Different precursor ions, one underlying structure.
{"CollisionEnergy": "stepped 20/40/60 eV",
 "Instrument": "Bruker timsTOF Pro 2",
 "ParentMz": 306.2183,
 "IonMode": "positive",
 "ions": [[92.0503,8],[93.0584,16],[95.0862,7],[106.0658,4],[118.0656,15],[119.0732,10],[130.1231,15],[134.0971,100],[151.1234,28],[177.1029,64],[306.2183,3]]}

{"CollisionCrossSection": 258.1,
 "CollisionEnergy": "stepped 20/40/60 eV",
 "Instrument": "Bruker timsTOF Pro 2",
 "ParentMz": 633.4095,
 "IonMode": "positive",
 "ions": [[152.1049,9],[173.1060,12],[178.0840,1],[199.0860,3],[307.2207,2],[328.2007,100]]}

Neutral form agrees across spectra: 305.2110 from 306.2183 as [M+H]+; 305.2101 from 633.4095 as [2M+Na]+.
FORMULA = C17H27N3O2
FRAGMENTS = from the [M+H]+ precursor, 177.1029 C10H13N2O+; 151.1234 C9H15N2+; 134.0971 C9H12N+; 130.1231 C7H16NO+; 93.0584 C6H7N+
SMILES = CC(C)C(NC(=O)NC1CCCCC1CO)c1ccccn1
NAME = 3-[2-(hydroxymethyl)cyclohexyl]-1-[2-methyl-1-(pyridin-2-yl)propyl]urea
